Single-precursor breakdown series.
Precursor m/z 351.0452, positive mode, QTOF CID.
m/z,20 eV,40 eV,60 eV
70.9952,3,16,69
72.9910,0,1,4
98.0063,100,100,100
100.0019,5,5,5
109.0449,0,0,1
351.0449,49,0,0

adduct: [M+H]+
fragments: 98.0063 C4H4NS+
formula: C13H13F3N2O2S2
smiles: Cc1ccc(S(=O)(=O)N(C)Cc2cscn2)cc1C(F)(F)F
